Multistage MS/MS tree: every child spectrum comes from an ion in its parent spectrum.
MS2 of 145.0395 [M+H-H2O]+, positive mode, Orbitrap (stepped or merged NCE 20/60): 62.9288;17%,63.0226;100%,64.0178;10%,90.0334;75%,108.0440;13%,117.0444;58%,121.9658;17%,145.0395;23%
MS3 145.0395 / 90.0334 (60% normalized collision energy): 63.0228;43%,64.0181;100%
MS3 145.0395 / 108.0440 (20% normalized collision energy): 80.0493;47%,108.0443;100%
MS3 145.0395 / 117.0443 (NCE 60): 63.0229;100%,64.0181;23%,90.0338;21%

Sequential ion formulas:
C8H5N2O+, minus C2HNO gives C6H4N+
C8H5N2O+, minus CO gives C7H5N2+
Formula	C8H6N2O2
Smiles	O=C(O)c1c[nH]c2cccnc12
